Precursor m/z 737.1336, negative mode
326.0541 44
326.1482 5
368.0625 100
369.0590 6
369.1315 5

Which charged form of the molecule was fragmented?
[2M-H]-
What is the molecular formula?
C17H12FN5O2S
Write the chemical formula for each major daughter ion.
368.0625 C17H11FN5O2S-
Instrument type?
Bruker timsTOF Pro 2
CE:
20/40/60 eV combined
CCS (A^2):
248.9
